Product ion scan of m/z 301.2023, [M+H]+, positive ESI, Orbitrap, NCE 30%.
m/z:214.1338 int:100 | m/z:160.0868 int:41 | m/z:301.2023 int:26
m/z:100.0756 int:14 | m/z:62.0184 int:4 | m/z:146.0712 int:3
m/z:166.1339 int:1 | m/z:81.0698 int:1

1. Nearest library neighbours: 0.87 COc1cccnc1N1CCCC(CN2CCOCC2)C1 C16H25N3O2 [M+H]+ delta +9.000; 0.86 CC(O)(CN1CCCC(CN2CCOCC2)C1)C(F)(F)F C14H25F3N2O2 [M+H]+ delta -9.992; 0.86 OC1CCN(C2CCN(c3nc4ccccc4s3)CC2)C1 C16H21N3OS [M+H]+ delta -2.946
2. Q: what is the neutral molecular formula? C17H24N4O
3. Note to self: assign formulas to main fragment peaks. 214.1338 C13H16N3+; 160.0868 C9H10N3+; 100.0756 C5H10NO+
4. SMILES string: C(C1CCCN(c2ccc(C#N)c(C)n2)C1)N1CCOCC1
